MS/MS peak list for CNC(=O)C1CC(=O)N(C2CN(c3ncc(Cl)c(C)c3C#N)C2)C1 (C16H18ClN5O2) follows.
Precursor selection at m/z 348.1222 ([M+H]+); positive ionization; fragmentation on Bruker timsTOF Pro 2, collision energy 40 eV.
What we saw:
n | m/z | intensité | attribution
1 | 206.048 | 999 | C10H9ClN3+
2 | 180.033 | 406 | C8H7ClN3+
3 | 126.055 | 134 | C6H8NO2+
4 | 151.006 | 74 | C7H4ClN2+
5 | 218.049 | 57 | C11H9ClN3+
6 | 122.060 | 50 | C7H8NO+
7 | 153.022 | 48 | C7H6ClN2+
8 | 194.048 | 42 | C9H9ClN3+
9 | 114.055 | 40 | C5H8NO2+
10 | 171.079 | 36 | 
11 | 140.071 | 32 | C7H10NO2+
12 | 96.081 | 31 | C6H10N+
13 | 235.075 | 26 | 
14 | 205.040 | 24 | 
15 | 170.072 | 22 | C10H8N3+
CCS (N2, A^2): 178.8
